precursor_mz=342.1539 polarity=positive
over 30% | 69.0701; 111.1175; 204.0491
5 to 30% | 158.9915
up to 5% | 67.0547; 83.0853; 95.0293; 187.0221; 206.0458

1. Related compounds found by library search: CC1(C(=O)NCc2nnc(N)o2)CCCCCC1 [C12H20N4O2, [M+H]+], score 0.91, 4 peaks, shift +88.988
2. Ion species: [M+H]+
3. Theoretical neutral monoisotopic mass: 341.1461
4. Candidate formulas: C17H24FNO3S (+1.6 ppm), C9H20F5N5O3 (-5.9 ppm), C12H22F3N5OS (-9.1 ppm); 45 CHNOPSFCl formulas within 10 ppm
5. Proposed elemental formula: C17H24FNO3S
6. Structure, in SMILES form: CC1(C)CCC(C(=O)NCCS(=O)(=O)c2ccc(F)cc2)CC1
7. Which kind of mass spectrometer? Bruker timsTOF Pro 2
8. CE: 40 eV
9. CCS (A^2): 183.0
